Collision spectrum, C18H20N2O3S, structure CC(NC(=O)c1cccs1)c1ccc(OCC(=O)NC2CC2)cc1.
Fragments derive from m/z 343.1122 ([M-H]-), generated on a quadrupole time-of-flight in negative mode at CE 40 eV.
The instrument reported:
+ [≤ 5 %]: 92.026 [C6H4O-], 117.035 [C8H5O-], 162.056 [C9H8NO2-], 190.089 [C11H12NO2-] | ++ [5–30 %]: 118.030 [C7H4NO-], 119.050 [C8H7O-], 134.061 [C8H8NO-], 230.027 [C12H8NO2S-] | +++ [> 30 %]: 82.996 [C4H3S-]
